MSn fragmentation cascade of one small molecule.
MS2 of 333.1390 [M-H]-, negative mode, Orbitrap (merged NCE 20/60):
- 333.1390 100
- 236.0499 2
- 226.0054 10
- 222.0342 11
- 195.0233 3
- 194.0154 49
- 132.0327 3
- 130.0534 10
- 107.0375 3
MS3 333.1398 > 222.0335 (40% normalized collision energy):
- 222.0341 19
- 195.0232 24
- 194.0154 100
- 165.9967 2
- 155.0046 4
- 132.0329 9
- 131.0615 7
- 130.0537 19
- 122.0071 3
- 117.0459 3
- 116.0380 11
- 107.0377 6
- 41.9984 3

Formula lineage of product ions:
C16H21N4O2S- -(C7H13N)-> C9H8N3O2S-
FORMULA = C16H22N4O2S
SMILES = C1CN(CC2=NS(=O)(=O)c3ccccc3N2)CCN1CC1CC1
